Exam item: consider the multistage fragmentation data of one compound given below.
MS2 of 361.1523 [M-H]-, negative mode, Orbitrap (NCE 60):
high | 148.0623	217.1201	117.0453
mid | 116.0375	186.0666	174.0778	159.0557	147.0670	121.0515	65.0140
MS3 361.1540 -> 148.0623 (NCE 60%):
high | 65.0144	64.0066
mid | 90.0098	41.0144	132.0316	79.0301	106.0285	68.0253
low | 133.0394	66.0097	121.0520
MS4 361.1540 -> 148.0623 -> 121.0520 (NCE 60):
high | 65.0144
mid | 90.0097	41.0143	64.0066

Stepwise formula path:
C18H17N8O- -(C12H11N3O)-> C6H6N5- -(CHN)-> C5H5N4-
formula	C18H18N8O
smiles	Cn1ncc2c(N3CCN(C(=O)c4ccc5nc[nH]c5c4)CC3)ncnc21
